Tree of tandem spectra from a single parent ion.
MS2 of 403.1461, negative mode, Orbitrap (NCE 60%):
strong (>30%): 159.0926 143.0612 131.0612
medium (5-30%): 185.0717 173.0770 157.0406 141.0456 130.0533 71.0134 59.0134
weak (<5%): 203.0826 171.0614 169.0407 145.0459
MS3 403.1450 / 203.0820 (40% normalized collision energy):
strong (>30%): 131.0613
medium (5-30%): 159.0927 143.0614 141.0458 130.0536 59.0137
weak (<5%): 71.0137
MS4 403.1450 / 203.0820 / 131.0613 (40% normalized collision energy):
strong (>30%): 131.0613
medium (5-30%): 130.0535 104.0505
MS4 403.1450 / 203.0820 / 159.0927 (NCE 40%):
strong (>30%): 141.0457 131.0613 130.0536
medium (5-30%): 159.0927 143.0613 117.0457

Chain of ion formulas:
C24H20FN2O3-, minus C13H9FO gives C11H11N2O2-, minus C3H4O2 gives C8H7N2-
C24H20FN2O3-, minus C13H9FO gives C11H11N2O2-, minus CO2 gives C10H11N2-
ADDUCT	[M-H]-
FORMULA	C24H21FN2O3
CLASS	Naphthalenes
SMILES	CC(C(=O)Nc1cc(C#N)ccc1CCCC(=O)O)c1ccc(F)c2ccccc12
NAME	ONO-AE3-208
